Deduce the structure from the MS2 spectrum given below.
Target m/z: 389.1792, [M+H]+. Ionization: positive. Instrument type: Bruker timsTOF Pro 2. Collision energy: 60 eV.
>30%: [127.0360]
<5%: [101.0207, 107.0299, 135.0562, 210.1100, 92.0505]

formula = C20H22F2N4O2
smiles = Cc1cc(C(=O)NC2CCCN(Cc3c(F)cccc3F)C2)ncc1C(N)=O
